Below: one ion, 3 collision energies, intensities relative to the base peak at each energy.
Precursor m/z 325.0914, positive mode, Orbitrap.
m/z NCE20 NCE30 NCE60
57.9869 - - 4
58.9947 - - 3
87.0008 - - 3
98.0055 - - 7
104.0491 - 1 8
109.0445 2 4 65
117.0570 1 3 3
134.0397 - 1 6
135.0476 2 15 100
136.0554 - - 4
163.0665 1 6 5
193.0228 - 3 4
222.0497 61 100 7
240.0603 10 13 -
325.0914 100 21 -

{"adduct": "[M+H]+", "fragments": "222.0497 C10H9FN3S+, 109.0445 C7H6F+", "formula": "C17H13FN4S", "smiles": "Fc1ccc(Cc2nc3n(n2)N=C(c2ccccc2)CS3)cc1"}
